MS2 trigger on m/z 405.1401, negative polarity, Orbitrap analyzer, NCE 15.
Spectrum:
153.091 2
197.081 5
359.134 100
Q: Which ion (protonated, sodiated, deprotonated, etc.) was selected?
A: [M+HCOO]-
Q: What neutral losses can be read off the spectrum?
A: CH2O2 (formic acid from the adduct) to 359.134
Q: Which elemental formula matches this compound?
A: C16H24O9
Q: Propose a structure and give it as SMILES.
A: CC1CCC2C(C(=O)O)=COC(OC3OC(CO)C(O)C(O)C3O)C12
Q: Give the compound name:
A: 8-Epideoxyloganic acid
Q: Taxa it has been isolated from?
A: Argylia radiata, Nepeta cataria and 6 more
